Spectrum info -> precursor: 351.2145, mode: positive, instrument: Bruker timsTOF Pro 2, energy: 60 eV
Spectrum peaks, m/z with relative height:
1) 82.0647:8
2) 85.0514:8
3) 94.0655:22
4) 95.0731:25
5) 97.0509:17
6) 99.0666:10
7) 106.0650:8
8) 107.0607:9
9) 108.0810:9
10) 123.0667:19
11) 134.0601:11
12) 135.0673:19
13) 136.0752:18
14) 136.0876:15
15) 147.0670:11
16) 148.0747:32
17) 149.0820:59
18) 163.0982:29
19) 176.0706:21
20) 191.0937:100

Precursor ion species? [M+H]+. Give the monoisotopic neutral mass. 350.2066. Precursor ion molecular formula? C16H27N6O3+. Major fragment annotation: 191.0937 C9H11N4O+; 163.0982 C8H11N4+; 149.0820 C7H9N4+; 148.0747 C9H10NO+; 135.0673 C6H7N4+; 123.0667 C5H7N4+; 95.0731 C6H9N+; 94.0655 C6H8N+. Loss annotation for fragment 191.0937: C7H16N2O2. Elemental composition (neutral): C16H26N6O3. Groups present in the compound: amide; carbamate. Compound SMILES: CC1=C(C(=O)NCCNC(=O)OC(C)(C)C)C(C)n2ncnc2N1C.
